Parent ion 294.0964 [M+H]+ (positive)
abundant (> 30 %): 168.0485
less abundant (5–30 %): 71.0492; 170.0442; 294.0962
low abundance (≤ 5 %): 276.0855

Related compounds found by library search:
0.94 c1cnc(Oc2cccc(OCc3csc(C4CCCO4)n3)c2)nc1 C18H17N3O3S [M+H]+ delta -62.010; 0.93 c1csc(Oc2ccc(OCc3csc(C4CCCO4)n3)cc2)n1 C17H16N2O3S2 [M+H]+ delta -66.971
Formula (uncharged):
C15H16FNO2S
Key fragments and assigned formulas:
71.0492 C4H7O+
What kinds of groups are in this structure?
benzene ring, thiazole, aryl fluoride
Name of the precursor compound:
4-[(3-fluoro-4-methylphenoxy)methyl]-2-(oxolan-2-yl)-1,3-thiazole
Best-matching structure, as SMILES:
Cc1ccc(OCc2csc(C3CCCO3)n2)cc1F
Which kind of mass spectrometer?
Bruker timsTOF Pro 2
Collision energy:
20 eV
Collision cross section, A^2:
165.8
